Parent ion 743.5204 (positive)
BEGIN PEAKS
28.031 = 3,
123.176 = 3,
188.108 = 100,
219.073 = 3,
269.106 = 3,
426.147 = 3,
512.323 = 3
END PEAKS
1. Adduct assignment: [2M+H]+
2. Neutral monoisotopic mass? 371.2573
3. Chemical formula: C22H33N3O2
4. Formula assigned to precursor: C44H67N6O4+
5. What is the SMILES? N1(c2ccc(C(=O)N3CCN(CC4CCOCC4)CC3)cc2)CCCCC1
6. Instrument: Bruker timsTOF Pro 2
7. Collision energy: 60 eV
8. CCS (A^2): 289.0
